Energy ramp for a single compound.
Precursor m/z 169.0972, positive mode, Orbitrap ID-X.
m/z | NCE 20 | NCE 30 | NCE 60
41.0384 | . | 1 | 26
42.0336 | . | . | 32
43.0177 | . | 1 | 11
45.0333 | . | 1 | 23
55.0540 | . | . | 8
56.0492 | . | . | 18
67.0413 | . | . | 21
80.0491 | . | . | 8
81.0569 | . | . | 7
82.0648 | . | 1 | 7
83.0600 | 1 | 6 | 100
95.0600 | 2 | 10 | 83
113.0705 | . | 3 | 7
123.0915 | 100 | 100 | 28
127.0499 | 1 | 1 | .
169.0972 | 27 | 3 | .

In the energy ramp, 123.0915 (C7H11N2+) starts as the base peak and 83.0600 (C4H7N2+) ends as it.
Q: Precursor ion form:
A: [M+H]+
Q: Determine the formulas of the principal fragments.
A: 123.0915 C7H11N2+; 95.0600 C5H7N2+; 83.0600 C4H7N2+; 45.0333 C2H5O+; 43.0177 C2H3O+; 41.0384 C3H5+
Q: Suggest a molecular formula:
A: C8H12N2O2
Q: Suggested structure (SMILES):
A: CCC(C(=O)O)n1ccc(C)n1
Q: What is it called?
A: 2-(3-methyl-1H-pyrazol-1-yl)butanoic acid
